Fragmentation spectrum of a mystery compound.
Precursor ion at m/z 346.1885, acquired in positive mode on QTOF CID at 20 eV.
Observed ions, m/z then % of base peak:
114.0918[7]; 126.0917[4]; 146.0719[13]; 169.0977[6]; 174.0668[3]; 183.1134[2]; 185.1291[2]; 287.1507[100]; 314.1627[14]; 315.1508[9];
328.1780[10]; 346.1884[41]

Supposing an [M+H]+ ion, M works out to 346.1885 - 1.0073 = 345.1812 Da.
37 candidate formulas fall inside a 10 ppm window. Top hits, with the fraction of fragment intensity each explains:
C14H24FN5O4 0.0 ppm, 85%
C17H23N5O3 +3.3 ppm, 95%
C11H24N9O2P +6.3 ppm, 93%
Fragment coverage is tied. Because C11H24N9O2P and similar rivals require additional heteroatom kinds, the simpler C17H23N5O3 is chosen (+3.3 ppm; RDBE 9).
Fragment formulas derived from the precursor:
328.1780 C17H22N5O2+, loss of water (H2O)
314.1627 C16H20N5O2+, loss of methanol (CH4O)
287.1507 C15H19N4O2+, loss of C2H5NO
146.0719 C8H8N3+, loss of C9H16N2O3
114.0918 C6H12NO+, loss of C11H12N4O2
Substructures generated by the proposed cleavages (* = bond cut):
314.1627 *CC1(C(=O)NC)CCCN1C(=O)Cn1nc(C)c2cccnc21
287.1507 *C1(COC)CCCN1C(=O)Cn1nc(C)c2cccnc21
146.0719 *Cn1nc(C)c2cccnc21
114.0918 *N1CCCC1(*)COC
Structure: CNC(=O)C1(COC)CCCN1C(=O)Cn1nc(C)c2cccnc21 (C17H23N5O3).
Note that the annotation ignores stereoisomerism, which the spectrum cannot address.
